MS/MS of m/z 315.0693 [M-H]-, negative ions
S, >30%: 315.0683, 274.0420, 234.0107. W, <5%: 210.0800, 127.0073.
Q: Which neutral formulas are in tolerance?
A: C12H17ClN4O2S (+1.6 ppm), C14H14F2O6 (+2.3 ppm), C10H16ClF3N4S (+9.3 ppm); 69 CHNOPSFCl formulas within 10 ppm
Q: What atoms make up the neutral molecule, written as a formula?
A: C12H17ClN4O2S
Q: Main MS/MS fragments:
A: 274.0420 C10H13ClN3O2S-; 234.0107 C7H9ClN3O2S-
Q: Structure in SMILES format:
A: N(C(CC)CC#N)S(=O)(=O)c1cnc(NCC)c(Cl)c1
Q: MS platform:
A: Bruker timsTOF Pro 2
Q: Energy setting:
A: 20 eV
Q: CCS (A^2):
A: 172.2
